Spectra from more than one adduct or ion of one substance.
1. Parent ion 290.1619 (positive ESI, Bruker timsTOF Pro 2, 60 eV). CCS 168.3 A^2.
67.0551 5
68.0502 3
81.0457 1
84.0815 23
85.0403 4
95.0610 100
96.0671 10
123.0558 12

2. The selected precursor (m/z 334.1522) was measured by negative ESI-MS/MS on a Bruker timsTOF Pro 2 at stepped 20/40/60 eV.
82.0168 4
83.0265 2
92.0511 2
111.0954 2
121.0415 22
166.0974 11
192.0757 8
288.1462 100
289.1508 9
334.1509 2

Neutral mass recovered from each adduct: 289.1546 from 290.1619 as [M+H]+, 289.1540 from 334.1522 as [M+HCOO]-.
Formula	C14H19N5O2
Fragments	from the [M+HCOO]- precursor, 288.1462 C14H18N5O2-, 166.0974 C8H12N3O-, 121.0415 C6H5N2O-
Smiles	Cn1nccc1CC(=O)NC1CCCC1Oc1cn[nH]c1
